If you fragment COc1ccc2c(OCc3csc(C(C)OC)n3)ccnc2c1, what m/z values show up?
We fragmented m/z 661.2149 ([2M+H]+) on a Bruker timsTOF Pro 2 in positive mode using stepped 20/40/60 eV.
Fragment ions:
mass,height
156.047,759
183.152,401
331.111,999
